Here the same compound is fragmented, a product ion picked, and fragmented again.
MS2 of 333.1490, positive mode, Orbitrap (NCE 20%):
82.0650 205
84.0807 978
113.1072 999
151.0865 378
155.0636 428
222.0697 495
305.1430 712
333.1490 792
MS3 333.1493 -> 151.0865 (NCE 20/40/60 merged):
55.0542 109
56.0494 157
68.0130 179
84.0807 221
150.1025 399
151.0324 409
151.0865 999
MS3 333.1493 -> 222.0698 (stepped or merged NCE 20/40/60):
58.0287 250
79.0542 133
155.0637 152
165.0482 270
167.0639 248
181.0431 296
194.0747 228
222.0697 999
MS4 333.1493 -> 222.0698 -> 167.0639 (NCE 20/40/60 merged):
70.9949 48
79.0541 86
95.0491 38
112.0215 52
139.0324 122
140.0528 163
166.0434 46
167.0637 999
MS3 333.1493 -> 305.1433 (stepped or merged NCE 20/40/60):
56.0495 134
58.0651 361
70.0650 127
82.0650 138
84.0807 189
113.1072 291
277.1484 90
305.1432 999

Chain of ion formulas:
C15H21N6OS+ -(N2)-> C15H21N4OS+
{"adduct": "[M+H]+", "formula": "C15H20N6OS", "smiles": "C1CCc2nc(NC(=O)c3cn(C4CCNCC4)nn3)sc2C1"}
